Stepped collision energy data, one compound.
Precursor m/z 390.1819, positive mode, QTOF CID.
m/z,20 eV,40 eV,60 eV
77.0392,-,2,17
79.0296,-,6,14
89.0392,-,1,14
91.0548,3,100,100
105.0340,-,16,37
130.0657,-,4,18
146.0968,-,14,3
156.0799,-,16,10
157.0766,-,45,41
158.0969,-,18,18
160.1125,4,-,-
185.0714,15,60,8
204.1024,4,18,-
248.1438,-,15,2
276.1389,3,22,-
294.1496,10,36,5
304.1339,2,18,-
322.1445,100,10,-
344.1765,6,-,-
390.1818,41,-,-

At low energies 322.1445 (C20H20NO3+) dominates the spectrum; 91.0548 (C7H7+) does so at high energies.
Adduct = [M+H]+
Fragments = 322.1445 C20H20NO3+; 304.1339 C20H18NO2+; 294.1496 C19H20NO2+; 276.1389 C19H18NO+; 248.1438 C18H18N+; 204.1024 C12H14NO2+; 185.0714 C11H9N2O+; 158.0969 C11H12N+
Formula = C23H23N3O3
Smiles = O=C(c1ccc(Cn2cccn2)cc1)N1CCC(C(=O)O)(c2ccccc2)CC1
